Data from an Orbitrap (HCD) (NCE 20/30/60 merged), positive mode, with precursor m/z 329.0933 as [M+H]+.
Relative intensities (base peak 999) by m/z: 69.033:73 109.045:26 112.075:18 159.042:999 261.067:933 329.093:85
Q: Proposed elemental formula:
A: C15H15F3N2OS
Q: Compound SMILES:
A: O=C(C1CC1)N1CCN=C1SCc1ccc(C(F)(F)F)cc1
Q: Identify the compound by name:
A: GNF-Pf-2365
